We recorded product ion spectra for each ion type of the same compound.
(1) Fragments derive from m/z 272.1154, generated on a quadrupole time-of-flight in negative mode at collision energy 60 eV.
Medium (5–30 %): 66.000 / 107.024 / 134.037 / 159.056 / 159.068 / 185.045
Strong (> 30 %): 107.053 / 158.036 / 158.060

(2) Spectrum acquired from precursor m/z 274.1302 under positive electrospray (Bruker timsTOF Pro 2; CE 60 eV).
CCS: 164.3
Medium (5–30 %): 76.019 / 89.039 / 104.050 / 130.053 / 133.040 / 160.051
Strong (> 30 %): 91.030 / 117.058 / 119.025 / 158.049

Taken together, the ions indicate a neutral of 273.1227 from 272.1154 as [M-H]-, 273.1229 from 274.1302 as [M+H]+.
FORMULA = C13H15N5O2
FRAGMENTS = from the [M+H]+ precursor, 160.051 C8H6N3O+; 133.040 C7H5N2O+; 119.025 C6H3N2O+; 91.030 C5H3N2+; 76.019 C5H2N+
SMILES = O=C(Nc1ccc(-n2cccn2)nc1)N1CCOCC1
